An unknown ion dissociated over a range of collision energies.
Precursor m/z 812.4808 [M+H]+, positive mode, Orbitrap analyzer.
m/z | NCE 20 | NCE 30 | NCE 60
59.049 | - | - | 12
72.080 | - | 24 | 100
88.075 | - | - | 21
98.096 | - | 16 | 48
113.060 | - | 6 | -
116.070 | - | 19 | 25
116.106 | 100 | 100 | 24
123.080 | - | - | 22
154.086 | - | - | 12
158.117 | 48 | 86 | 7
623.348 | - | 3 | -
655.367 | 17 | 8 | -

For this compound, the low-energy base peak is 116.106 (C6H14NO+) and the high-energy base peak is 72.080 (C4H10N+).
Question: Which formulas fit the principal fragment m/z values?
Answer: 158.117 C8H16NO2+, 154.086 C8H12NO2+, 123.080 C8H11O+, 116.106 C6H14NO+, 116.070 C5H10NO2+, 98.096 C6H12N+, 88.075 C4H10NO+, 72.080 C4H10N+
Question: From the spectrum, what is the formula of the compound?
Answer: C43H65N5O10
Question: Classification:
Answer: Organic oxygen compounds > Organooxygen compounds > Carbohydrates and carbohydrate conjugates
Question: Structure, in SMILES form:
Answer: c1(-c2cccnc2)cn(CCCCN2C(=O)OC3(C)C(CC)OC(=O)C(C)C(=O)C(C)C(OC4OC(C)CC(N(C)C)C4O)C(C)(OC)CC(C)C(=O)C(C)C23)cn1
Question: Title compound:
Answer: Telithromycin
